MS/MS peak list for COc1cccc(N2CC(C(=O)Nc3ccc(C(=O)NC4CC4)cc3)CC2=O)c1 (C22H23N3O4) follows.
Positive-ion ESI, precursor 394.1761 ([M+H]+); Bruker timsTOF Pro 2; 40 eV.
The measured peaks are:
174.0556:100[C10H8NO2+] 202.0502:47[C11H8NO3+] 136.0763:35[C8H10NO+] 120.0448:30[C7H6NO+] 121.0286:12 337.1178:6[C19H17N2O4+] 190.0869:6[C11H12NO2+] 214.0502:4[C12H8NO3+]
CCS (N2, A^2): 199.9
